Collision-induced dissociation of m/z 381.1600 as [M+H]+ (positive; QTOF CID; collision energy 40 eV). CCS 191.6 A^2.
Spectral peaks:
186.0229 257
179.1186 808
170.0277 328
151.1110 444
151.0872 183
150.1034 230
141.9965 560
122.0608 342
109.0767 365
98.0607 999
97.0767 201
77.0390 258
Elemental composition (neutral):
C17H24N4O4S
Assigned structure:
CCOc1ccc(S(=O)(=O)NC2CCCOC2c2cnn(CC)c2)cn1
